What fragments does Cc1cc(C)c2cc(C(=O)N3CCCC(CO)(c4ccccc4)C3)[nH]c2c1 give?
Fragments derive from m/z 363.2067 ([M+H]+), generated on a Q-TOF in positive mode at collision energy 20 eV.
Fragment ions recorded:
91.0549/63
129.0702/26
146.0971/38
157.1020/95
172.0762/490
174.1285/464
192.1393/499
200.1076/173
218.1187/214
345.1977/144
363.2076/999
